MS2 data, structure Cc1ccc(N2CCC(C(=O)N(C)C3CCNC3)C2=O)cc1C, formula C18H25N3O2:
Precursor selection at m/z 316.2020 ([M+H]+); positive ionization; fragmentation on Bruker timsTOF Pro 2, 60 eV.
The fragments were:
105.071 1.00 "C8H9+"
130.066 0.34 "C9H8N+"
131.074 0.34 "C9H9N+"
132.081 0.49 "C9H10N+"
134.097 0.44 "C9H12N+"
144.082 0.62 "C10H10N+"
145.089 0.53 "C10H11N+"
146.061 0.46 "C9H8NO+"
158.061 0.24 "C10H8NO+"
160.113 0.29 "C11H14N+"
188.108 0.27 "C12H14NO+"
216.103 0.63 "C13H14NO2+"
CCS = 187.5
